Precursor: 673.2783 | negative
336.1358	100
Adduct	[2M-H]-
Neutral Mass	337.1426
Formula	C19H19N3O3
Instrument	Bruker timsTOF Pro 2
Collision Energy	20 eV
Ccs	245.1
